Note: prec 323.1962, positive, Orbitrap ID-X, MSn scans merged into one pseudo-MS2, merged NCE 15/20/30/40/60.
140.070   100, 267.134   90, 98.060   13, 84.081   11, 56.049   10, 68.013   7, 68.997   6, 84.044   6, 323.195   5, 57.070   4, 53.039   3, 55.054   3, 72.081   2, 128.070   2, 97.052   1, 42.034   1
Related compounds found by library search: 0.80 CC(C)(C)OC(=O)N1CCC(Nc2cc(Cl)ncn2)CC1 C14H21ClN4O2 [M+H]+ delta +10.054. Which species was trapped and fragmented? [M+H]+. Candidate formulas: C17H26N2O4 (-1.0 ppm), C12H27ClN6O2 (+1.6 ppm), C11H27N6O3P (+2.2 ppm), C10H23F5N6 (-4.7 ppm); 12 CHNOPSFCl formulas within 5 ppm. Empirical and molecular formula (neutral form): C17H26N2O4. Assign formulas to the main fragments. 267.134 C13H19N2O4+; 140.070 C7H10NO2+; 98.060 C5H8NO+; 84.081 C5H10N+; 84.044 C4H6NO+; 68.997 C3HO2+; 68.013 C3H2NO+; 56.049 C3H6N+. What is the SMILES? Cc1cc(OC2CCN(C(=O)OC(C)(C)C)CC2)cc(=O)n1C.
